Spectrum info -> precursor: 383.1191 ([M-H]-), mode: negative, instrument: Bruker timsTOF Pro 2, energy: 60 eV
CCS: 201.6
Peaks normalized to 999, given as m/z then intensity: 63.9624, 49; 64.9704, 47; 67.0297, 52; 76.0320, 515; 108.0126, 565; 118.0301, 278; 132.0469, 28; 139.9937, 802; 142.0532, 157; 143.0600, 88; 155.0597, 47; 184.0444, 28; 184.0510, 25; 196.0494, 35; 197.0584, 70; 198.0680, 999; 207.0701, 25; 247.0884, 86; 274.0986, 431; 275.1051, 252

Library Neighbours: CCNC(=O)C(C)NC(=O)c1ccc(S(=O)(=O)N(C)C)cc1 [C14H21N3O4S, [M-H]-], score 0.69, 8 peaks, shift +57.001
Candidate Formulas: C19H20N4O3S (+2.0 ppm), C16H19ClF2N6O (-3.4 ppm), C25H21O2P (-4.0 ppm), C9H18F6N8S (-4.1 ppm), C14H26FN2O5PS (-5.3 ppm); 133 CHNOPSFCl formulas within 10 ppm
Formula: C19H20N4O3S
Precursor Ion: C19H19N4O3S-
Smiles: CN(C)S(=O)(=O)c1ccc(C(=O)Nc2cccc(Cn3ccnc3)c2)cc1
